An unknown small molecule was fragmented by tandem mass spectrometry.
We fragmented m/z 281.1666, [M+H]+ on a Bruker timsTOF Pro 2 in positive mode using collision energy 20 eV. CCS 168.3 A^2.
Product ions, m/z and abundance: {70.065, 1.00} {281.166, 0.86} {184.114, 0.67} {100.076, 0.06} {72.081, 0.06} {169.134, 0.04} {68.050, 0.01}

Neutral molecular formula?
C15H21FN2O2
Predicted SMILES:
CCC(CNC(=O)C1CCCN1)Oc1ccccc1F
